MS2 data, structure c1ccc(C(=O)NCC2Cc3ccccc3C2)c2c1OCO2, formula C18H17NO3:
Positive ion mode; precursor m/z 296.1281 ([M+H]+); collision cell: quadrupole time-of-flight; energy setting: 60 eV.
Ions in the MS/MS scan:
	65.0389,0.14 C5H5+
	91.0545,1.00 C7H7+
	115.0545,0.18 C9H7+
	116.0622,0.24 C9H8+
	128.0622,0.08 C10H8+
	129.0698,0.11 C10H9+
	131.0860,0.10 C10H11+
	149.0236,0.25 C8H5O3+
Ion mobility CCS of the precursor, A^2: 163.6
